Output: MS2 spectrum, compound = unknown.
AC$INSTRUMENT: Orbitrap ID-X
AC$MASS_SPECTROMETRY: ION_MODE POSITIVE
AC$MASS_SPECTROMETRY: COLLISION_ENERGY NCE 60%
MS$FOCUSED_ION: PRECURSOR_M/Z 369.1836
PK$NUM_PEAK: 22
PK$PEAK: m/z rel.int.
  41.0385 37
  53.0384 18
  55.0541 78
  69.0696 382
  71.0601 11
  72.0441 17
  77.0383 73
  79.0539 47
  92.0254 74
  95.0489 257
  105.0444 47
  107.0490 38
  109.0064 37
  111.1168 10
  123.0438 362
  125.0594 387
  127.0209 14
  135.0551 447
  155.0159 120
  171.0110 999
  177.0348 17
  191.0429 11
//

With [M+H]+ as the ion type, we get M = 369.1836 - 1.0073 = 368.1763.
35 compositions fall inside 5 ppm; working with C18H28N2O4S (-1.8 ppm; RDBE 6).
Fragment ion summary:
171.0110 C7H7O3S+, loss of C11H22N2O
155.0159 C7H7O2S+, loss of C11H22N2O2
95.0489 C6H7O+, loss of C12H22N2O3S
92.0254 C6H4O+, loss of C12H25N2O3S
77.0383 C6H5+, loss of C12H24N2O4S; phenyl
69.0696 C5H9+, loss of C13H20N2O4S
55.0541 C4H7+, loss of C14H22N2O4S
Assign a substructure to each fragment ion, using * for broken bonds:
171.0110 *S(=O)(=O)c1ccc(OC)cc1
95.0489 *Oc1ccc(*)cc1
92.0254 *Oc1ccc(*)cc1
77.0383 *c1ccc(*)cc1
In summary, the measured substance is COc1ccc(S(=O)(=O)NCCC(=O)NC2CCCCCCC2)cc1, of composition C18H28N2O4S.
